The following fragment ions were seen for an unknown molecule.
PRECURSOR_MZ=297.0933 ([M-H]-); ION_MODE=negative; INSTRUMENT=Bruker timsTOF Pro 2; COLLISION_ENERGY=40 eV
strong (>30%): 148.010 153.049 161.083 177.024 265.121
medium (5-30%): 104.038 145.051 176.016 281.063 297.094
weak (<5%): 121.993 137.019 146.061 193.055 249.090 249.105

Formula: C14H14N6S
Smiles: CC(C)c1nccc(Sc2nnc(-c3ccncc3)[nH]2)n1
